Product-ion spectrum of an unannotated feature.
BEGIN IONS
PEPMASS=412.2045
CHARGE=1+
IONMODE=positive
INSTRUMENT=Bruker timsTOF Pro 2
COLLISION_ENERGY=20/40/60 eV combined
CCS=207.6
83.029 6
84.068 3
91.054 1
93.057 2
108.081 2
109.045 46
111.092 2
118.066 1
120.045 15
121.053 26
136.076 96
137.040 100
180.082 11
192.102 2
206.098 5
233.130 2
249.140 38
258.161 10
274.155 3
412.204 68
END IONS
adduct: [M+H]+
formula: C23H26FN3O3
groups: amide; lactam; methoxy; tertiary amine; benzene ring; piperazine; aryl fluoride
smiles: COc1ccccc1N1CCC(N2CCN(C(=O)c3ccc(C)c(F)c3)CC2)C1=O
name: 3-[4-(3-fluoro-4-methylbenzoyl)piperazin-1-yl]-1-(2-methoxyphenyl)pyrrolidin-2-one
